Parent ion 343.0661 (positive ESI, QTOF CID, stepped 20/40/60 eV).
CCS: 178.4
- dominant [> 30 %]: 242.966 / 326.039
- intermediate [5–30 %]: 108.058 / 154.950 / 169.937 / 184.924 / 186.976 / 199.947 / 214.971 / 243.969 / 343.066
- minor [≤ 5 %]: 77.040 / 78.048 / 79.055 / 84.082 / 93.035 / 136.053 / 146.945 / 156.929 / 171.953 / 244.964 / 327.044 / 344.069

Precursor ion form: [M+H]+. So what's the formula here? C14H19BrN2O3. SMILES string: COc1cc(C(=O)N2CCCC(N)C2)cc(OC)c1Br.
